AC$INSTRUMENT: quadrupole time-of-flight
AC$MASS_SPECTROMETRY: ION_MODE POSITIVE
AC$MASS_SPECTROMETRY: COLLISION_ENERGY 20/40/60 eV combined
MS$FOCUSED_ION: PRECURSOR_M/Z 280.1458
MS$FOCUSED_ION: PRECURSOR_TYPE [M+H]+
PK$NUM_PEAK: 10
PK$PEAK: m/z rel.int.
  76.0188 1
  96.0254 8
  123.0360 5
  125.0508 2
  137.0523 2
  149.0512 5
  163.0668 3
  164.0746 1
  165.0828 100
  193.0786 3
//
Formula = C14H18FN3O2
Smiles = O=C(C1CCCN1c1cccc(F)n1)N1CCOCC1
